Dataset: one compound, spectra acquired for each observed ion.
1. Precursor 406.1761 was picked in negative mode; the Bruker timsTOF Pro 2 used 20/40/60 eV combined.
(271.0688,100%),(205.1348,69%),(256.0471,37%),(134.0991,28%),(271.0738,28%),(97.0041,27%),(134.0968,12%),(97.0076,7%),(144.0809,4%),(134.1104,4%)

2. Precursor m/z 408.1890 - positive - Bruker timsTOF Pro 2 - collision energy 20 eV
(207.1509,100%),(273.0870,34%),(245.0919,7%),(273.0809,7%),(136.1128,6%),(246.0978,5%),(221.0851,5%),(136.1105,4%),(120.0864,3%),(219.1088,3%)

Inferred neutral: 407.1834 from 406.1761 as [M-H]-; 407.1817 from 408.1890 as [M+H]+
formula	C21H24F3N3O2
fragments	from the [M-H]- precursor, 256.0471 C11H7F3N2O2-, 205.1348 C12H17N2O-, 144.0809 C10H10N-, 134.0968 C9H12N-
smiles	Cc1cc(C)c(NC(=O)CN(C)C(=O)NCc2cccc(C(F)(F)F)c2)c(C)c1
